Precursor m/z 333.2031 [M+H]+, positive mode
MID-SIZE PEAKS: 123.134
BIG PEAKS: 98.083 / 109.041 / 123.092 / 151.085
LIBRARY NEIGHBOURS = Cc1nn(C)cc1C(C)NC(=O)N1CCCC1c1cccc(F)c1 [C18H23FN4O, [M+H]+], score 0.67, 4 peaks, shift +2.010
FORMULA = C16H24N6O2
PRECURSOR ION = C16H25N6O2+
SMILES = Cc1noc(C2CN(C(=O)c3cn(C)nc3C(C)C)CCN2C)n1
INSTRUMENT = Bruker timsTOF Pro 2
COLLISION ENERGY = 60 eV
CCS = 257.1
